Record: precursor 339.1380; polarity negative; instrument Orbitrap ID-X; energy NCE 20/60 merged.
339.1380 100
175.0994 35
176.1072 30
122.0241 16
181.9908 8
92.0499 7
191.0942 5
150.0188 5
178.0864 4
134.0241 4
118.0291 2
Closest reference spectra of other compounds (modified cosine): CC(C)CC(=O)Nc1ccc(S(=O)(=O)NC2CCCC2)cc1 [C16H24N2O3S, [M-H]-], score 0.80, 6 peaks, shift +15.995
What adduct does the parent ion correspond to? [M-H]-
Formula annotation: C16H24N2O4S
Write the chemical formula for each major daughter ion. 181.9908 C7H4NO3S-; 176.1072 C11H14NO-; 175.0994 C11H13NO-; 92.0499 C6H6N-
SMILES: CC(C)(C)C(=O)Nc1ccc(S(=O)(=O)NCC2CCCO2)cc1
